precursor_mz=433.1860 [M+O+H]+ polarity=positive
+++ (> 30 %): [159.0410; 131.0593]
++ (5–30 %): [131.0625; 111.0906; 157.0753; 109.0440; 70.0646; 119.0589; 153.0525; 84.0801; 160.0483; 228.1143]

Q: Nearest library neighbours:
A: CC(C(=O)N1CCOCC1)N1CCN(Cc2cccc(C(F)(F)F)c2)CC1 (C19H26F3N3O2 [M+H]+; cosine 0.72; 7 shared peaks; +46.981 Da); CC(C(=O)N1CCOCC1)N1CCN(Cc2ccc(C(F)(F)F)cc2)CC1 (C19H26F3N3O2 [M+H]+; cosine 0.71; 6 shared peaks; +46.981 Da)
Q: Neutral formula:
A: C22H23F3N4O
Q: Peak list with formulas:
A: 159.0410 C8H6F3+, 131.0593 C8H7N2+, 119.0589 C7H7N2+, 111.0906 C6H11N2+, 109.0440 C7H6F+, 84.0801 C5H10N+, 70.0646 C4H8N+
Q: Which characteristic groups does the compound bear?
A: tertiary amine; benzene ring; trifluoromethyl
Q: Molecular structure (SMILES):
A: FC(F)(F)c1ccc(CN2CCCN(Cc3nc(-c4ccccc4)no3)CC2)cc1
Q: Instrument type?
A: Bruker timsTOF Pro 2
Q: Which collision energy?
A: 60 eV
Q: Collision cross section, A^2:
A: 198.5
